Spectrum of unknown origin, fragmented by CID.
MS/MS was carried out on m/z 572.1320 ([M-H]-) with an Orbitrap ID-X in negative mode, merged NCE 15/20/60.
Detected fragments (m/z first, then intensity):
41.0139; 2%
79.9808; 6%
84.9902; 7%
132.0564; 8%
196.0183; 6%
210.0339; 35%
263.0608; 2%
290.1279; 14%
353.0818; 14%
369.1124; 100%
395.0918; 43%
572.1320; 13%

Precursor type [M-H]-; M(neutral) = 572.1320 + 1.0073 = 573.1393 Da.
Mass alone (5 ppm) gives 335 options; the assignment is C25H22F3N7O4S, error -2.3 ppm, RDBE 17.
What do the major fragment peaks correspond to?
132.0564 C7H6N3-, loss of C18H15F3N4O4S
84.9902 CF3O-, loss of C24H21N7O3S
79.9808 H2NO2S-, loss of C25H19F3N6O2
Best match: CN(c1ccc(NC(=O)Nc2ccc(OC(F)(F)F)cc2)cc1)c1ccnc(Nc2cccc(S(N)(=O)=O)c2)n1 [C25H22F3N7O4S]
